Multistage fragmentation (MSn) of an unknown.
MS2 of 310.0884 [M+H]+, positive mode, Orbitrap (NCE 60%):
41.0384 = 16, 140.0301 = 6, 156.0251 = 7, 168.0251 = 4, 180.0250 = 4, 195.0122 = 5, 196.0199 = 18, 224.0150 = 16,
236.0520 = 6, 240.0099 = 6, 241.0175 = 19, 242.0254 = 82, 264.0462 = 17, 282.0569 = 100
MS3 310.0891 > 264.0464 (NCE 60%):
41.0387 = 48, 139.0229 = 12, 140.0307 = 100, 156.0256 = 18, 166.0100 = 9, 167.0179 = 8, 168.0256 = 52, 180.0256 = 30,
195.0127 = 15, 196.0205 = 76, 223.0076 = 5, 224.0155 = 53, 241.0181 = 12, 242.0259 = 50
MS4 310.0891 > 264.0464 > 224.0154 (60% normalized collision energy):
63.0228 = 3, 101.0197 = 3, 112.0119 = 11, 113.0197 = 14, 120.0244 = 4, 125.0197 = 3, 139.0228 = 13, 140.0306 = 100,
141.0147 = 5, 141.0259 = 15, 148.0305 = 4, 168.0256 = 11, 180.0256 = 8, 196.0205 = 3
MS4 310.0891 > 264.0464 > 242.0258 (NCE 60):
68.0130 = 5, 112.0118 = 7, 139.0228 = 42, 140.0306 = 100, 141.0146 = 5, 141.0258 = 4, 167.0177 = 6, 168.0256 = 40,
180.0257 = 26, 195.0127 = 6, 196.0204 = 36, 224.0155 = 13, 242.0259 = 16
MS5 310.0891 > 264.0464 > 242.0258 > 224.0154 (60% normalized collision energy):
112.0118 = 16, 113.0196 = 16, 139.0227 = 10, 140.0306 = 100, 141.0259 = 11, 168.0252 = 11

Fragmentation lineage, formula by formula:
C15H14F2NO4+ -(C2H6O)-> C13H8F2NO3+ -(C3H4)-> C10H4F2NO3+
C15H14F2NO4+ -(C2H6O)-> C13H8F2NO3+ -(FH3)-> C13H5FNO3+ -(H2O)-> C13H3FNO2+
formula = C15H13F2NO4
class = Quinolines and derivatives / Quinolones and derivatives
smiles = CCOC(=O)c1cn2c3c(c(F)c(F)cc3c1=O)OCC2C
